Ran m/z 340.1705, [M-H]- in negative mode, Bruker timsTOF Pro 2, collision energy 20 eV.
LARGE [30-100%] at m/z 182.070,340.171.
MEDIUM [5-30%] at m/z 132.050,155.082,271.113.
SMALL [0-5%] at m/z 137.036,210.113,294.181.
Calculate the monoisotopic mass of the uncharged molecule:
341.1773
Precursor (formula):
C16H26N3O3S-
What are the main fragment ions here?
132.050 C5H10NOS-
m/z 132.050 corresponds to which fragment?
C5H10NOS-
Fragment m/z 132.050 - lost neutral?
C11H16N2O2
So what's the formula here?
C16H27N3O3S
Rings/DBs:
5
Which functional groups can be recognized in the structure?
amide; thioether
SMILES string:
N(C(=O)C(CC)SC)C(c1nc(C(C)C)no1)C1CCOCC1
What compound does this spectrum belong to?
2-(methylsulfanyl)-N-[(oxan-4-yl)[3-(propan-2-yl)-1,2,4-oxadiazol-5-yl]methyl]butanamide
